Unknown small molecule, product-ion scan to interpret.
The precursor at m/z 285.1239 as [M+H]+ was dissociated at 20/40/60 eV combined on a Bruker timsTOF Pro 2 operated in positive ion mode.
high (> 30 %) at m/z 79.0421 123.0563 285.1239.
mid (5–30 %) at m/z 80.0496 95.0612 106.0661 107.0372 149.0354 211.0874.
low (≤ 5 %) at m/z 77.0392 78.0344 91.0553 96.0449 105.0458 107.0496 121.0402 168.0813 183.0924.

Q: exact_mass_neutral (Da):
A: 284.1161
Q: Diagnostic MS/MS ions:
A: 91.0553 = benzyl/tropylium; 77.0392 = phenyl
Q: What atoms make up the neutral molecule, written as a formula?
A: C16H16N2O3
Q: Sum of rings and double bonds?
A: 10
Q: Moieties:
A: carboxylic acid; amide; benzene ring; pyridine
Q: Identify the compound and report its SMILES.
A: CC(C(=O)O)C(NC(=O)c1ccncc1)c1ccccc1
